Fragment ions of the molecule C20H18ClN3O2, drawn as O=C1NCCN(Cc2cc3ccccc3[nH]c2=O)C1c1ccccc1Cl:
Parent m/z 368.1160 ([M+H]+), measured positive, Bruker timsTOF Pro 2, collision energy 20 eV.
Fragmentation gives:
big peaks, over 30%	368.1168; 158.0608
mid-size peaks, 5 to 30%	350.1060; 340.1216; 210.0561
small peaks, up to 5%	209.0486
